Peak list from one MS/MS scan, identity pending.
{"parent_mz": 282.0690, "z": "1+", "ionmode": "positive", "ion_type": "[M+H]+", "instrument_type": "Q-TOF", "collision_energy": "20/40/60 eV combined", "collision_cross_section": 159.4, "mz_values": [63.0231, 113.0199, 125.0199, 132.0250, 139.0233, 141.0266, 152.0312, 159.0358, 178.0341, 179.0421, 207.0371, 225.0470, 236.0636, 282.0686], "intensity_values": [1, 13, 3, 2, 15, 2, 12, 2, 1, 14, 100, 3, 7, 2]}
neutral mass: 281.0612
precursor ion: C12H10F2N3O3+
neutral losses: CH2O2 (formic acid (or H2O + CO)) to 236.0636, C2H5NO2 (glycine) to 207.0371
formula: C12H9F2N3O3
rdbe: 9
groups: carboxylic acid, amide, benzene ring, pyrazole, aryl fluoride
smiles: O=C(O)CNC(=O)c1ccn(-c2c(F)cccc2F)n1
